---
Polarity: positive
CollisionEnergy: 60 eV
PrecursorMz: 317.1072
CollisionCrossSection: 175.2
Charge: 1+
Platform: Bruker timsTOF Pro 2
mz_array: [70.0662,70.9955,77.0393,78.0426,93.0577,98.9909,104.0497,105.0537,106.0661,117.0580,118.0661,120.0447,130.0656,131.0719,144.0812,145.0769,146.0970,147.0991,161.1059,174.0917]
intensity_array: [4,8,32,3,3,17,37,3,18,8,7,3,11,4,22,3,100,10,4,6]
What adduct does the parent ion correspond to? [M+H]+. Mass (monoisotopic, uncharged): 316.0994. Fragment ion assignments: 146.0970 C10H12N+, 104.0497 C7H6N+, 77.0393 C6H5+. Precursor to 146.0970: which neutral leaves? C5H5N3O2S. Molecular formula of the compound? C15H16N4O2S. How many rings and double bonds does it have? 10. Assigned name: 4-methyl-N-(2-oxo-1-phenylpiperidin-3-yl)-1,2,3-thiadiazole-5-carboxamide. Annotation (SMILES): Cc1nnsc1C(=O)NC1CCCN(c2ccccc2)C1=O.
